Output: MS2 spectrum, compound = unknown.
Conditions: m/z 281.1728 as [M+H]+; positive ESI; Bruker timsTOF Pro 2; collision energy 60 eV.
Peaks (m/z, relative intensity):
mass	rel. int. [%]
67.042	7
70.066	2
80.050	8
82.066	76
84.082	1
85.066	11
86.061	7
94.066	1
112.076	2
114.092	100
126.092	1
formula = C12H20N6O2
name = 1-[(1-cyclopropyl-1H-1,2,3,4-tetrazol-5-yl)methyl]-2-(methoxymethyl)pyrrolidine-2-carboxamide
smiles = COCC1(C(N)=O)CCCN1Cc1nnnn1C1CC1
